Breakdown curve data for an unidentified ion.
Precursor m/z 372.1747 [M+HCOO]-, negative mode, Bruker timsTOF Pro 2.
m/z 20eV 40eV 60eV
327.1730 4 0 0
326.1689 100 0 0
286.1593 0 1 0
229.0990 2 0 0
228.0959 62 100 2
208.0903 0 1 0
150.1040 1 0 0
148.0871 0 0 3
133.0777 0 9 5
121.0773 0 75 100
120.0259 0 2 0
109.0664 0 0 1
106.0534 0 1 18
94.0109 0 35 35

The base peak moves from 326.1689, C16H22F2N3O2-, at the lowest energy to 121.0773, C7H9N2-, at the highest.
Annotate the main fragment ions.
326.1689 C16H22F2N3O2-, 228.0959 C10H12F2N3O-, 121.0773 C7H9N2-, 106.0534 C6H6N2-, 94.0109 C2H2F2NO-
Based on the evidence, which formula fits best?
C16H23F2N3O2
Propose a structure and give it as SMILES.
O=C(N1CCC(c2ccn[nH]2)CC1)C(F)(F)C1(O)CCCCC1
